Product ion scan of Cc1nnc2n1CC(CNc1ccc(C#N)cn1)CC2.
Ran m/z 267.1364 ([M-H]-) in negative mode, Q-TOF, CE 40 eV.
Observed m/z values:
91.0303 19% = C5H3N2-
95.0493 100% = C4H5N3-
96.0569 14% = C4H6N3-
108.0559 4% = C5H6N3-
118.0409 51% = C6H4N3-
131.0615 2% = C8H7N2-
134.0706 3% = C7H8N3-
136.0881 75% = C7H10N3-
267.1370 3% = C14H15N6-
